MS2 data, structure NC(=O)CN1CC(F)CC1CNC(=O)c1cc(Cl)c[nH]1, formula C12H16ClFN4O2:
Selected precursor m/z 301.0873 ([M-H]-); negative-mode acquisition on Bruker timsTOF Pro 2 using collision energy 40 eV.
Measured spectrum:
[99.996, 100] [143.002, 53] [155.002, 28] [238.075, 14] [236.058, 8] [169.016, 7] [156.010, 6] [183.033, 5] [206.052, 4] [206.045, 4] [137.074, 4] [157.017, 4] [157.044, 3] [263.076, 2] [256.064, 2] [183.046, 2] [281.085, 2] [156.013, 2]
CCS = 165.3
